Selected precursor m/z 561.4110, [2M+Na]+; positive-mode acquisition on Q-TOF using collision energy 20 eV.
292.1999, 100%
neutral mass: 269.2103
formula: C14H27N3O2
